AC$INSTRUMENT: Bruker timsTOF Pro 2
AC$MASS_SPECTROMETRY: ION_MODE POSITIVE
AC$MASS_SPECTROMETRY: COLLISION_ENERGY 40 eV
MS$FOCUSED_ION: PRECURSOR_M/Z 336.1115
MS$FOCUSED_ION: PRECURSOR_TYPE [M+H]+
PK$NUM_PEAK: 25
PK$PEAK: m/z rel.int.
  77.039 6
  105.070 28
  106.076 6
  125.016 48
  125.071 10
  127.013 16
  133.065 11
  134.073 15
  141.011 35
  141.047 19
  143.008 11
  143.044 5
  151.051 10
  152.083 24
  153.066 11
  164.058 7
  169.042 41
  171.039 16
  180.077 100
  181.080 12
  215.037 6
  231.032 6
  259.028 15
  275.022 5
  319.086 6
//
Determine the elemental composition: C16H18ClN3O3. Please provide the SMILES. CCOc1ccc(Cl)cc1CNc1cnc(OC)c(C(N)=O)c1.
